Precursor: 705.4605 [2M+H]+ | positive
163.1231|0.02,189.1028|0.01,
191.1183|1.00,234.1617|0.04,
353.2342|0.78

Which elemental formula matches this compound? C21H28N4O
Structure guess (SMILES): CC(C)Cn1ncc(C(=O)N2CCN(C)c3ccccc3C2)c1C1CC1
Instrument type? Bruker timsTOF Pro 2
Which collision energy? 40 eV
Collision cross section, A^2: 266.2
